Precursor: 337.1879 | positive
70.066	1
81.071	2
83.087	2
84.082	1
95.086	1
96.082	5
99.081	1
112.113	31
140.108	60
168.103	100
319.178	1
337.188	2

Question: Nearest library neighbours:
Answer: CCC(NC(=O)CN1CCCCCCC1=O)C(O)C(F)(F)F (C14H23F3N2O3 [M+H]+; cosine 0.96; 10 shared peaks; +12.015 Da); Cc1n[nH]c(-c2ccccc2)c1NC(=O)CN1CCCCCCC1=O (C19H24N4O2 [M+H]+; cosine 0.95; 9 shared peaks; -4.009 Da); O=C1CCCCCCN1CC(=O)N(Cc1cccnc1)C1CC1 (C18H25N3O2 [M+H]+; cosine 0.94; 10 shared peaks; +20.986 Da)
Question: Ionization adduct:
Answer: [M+H]+
Question: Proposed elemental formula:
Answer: C16H24N4O4
Question: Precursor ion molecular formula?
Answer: C16H25N4O4+
Question: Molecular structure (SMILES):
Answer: CC(C)(C(=O)O)n1ccc(NC(=O)CN2CCCCCCC2=O)n1
Question: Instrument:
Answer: Bruker timsTOF Pro 2
Question: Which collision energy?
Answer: 20/40/60 eV combined
Question: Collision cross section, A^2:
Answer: 181.5
